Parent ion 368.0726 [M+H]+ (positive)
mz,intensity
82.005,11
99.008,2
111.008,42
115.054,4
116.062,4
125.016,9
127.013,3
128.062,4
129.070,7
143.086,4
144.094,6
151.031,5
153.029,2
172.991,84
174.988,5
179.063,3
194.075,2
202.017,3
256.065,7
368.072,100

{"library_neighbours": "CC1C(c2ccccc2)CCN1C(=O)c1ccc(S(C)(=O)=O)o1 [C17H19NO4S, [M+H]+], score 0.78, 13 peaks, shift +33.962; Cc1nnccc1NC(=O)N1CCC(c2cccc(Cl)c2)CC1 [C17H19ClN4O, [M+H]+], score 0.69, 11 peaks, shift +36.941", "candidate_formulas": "C9H20Cl2FN5O3S (+1.4 ppm), C17H18ClNO4S (+2.2 ppm), C19H9N7S (+3.6 ppm), C9H15Cl2N9O3 (-5.9 ppm); 135 CHNOPSFCl formulas within 10 ppm", "formula": "C17H18ClNO4S", "fragments": "172.991 C6H5O4S+; 129.070 C10H9+; 125.016 C7H6Cl+", "diagnostic_ions": "125.016 = chlorobenzyl", "smiles": "CS(=O)(=O)c1ccc(C(=O)N2CCC(c3ccc(Cl)cc3)CC2)o1", "instrument": "Bruker timsTOF Pro 2", "collision_energy": "20/40/60 eV combined", "ccs": "193.4"}
